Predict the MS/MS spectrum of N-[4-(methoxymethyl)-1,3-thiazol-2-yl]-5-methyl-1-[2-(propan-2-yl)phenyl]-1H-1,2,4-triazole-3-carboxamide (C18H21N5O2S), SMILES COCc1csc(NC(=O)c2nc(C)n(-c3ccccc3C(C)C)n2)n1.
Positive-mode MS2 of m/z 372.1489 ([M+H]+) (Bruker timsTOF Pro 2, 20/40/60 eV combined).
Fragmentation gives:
mass: 91.0547,119.0616,158.0961,159.0933,228.1140,246.1246,340.1234,372.1497
int: 124,45,74,30,1000,69,582,72
